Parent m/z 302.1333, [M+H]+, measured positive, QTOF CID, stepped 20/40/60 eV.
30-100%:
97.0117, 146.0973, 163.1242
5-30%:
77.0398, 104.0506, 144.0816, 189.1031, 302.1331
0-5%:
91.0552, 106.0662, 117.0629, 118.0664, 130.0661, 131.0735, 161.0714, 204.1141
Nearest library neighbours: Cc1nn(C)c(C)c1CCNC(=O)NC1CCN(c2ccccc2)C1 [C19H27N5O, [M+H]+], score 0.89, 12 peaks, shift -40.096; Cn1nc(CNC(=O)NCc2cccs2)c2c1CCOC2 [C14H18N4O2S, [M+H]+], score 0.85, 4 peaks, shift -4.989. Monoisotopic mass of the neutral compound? 301.1249. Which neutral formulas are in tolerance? C12H22ClF2NO3 (+1.3 ppm), C16H19N3OS (+3.8 ppm), C9H20FN3O7 (-8.3 ppm); 31 CHNOPSFCl formulas within 10 ppm. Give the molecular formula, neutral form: C16H19N3OS. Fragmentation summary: 163.1242 C10H15N2+; 146.0973 C10H12N+; 97.0117 C5H5S+. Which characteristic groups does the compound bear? aniline nitrogen; urea; benzene ring; pyrrolidine; thiophene. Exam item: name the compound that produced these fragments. 1-(1-phenylpyrrolidin-3-yl)-3-[(thiophen-2-yl)methyl]urea. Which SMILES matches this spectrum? N1(c2ccccc2)CCC(NC(=O)NCc2cccs2)C1.
